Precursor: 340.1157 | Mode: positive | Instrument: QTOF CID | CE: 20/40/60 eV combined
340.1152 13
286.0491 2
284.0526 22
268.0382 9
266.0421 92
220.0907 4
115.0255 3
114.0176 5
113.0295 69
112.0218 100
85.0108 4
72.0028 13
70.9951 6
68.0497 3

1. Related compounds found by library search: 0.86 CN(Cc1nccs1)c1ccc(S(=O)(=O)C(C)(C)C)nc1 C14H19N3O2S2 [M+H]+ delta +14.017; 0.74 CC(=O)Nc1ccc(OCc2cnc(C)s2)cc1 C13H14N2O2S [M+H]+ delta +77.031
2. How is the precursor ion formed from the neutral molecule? [M+H]+
3. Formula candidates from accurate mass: C13H15F2N7S (+1.9 ppm), C15H21N3O2S2 (+2.7 ppm), C14H17F4NO4 (-2.8 ppm), C20H15F2NO2 (+3.9 ppm), C10H13F4N7O2 (+5.1 ppm); 70 CHNOPSFCl formulas within 10 ppm
4. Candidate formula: C15H21N3O2S2
5. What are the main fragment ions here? 284.0526 C11H14N3O2S2+; 266.0421 C11H12N3OS2+; 220.0907 C11H14N3S+; 113.0295 C5H7NS+; 112.0218 C5H6NS+
6. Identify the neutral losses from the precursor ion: C4H8 (butene) to 284.0526
7. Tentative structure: Cc1csc(CN(C)c2ccc(S(=O)(=O)C(C)(C)C)nc2)n1
